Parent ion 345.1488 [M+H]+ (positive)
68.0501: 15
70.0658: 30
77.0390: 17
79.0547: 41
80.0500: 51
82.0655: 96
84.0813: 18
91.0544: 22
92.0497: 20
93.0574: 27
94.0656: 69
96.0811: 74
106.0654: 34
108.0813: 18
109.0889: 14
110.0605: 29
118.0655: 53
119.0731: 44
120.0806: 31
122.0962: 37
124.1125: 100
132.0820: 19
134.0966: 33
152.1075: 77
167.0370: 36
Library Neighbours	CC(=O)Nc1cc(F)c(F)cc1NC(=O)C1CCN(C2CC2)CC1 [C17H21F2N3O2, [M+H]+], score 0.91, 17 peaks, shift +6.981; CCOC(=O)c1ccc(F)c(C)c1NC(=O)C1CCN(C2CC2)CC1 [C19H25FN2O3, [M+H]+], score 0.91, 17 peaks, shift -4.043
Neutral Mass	344.1404
Candidate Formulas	C17H26Cl2N2O (-2.0 ppm), C18H21ClN4O (+3.3 ppm), C13H26FO7P (+4.4 ppm), C10H22F2N6O3S (-7.8 ppm); 71 CHNOPSFCl formulas within 10 ppm
Formula	C18H21ClN4O
Fragments	152.1075 C9H14NO+, 124.1125 C8H14N+, 82.0655 C5H8N+
Smiles	O=C(Nc1cccc(Cl)c1-n1cccn1)C1CCN(C2CC2)CC1
Instrument	Bruker timsTOF Pro 2
Collision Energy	60 eV
